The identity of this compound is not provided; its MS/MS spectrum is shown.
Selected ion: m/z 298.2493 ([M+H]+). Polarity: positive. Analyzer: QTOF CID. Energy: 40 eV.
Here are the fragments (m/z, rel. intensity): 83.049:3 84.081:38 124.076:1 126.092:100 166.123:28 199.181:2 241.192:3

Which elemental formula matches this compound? C16H31N3O2
In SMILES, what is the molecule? CC1CN(CC2CCCN2C(=O)CC(C)(C)N)CC(C)O1
